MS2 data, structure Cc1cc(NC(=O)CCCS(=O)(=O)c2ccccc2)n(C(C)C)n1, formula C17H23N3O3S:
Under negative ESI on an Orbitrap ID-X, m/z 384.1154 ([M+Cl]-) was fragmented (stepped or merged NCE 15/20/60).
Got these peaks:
63.9618;12% = O2S-
93.0340;5%
141.0009;83% = C6H5O2S-
348.1385;100% = C17H22N3O3S-
384.1153;5%
